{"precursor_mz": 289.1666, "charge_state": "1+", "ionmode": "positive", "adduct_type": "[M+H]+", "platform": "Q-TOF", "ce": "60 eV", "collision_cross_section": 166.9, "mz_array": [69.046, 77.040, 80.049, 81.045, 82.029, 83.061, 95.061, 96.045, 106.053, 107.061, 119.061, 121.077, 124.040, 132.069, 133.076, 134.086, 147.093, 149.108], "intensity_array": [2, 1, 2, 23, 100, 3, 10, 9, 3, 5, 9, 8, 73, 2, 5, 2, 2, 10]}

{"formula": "C15H20N4O2", "smiles": "Cc1nc(C(=O)N2CCC(Cc3ncc[nH]3)CC2)c(C)o1"}
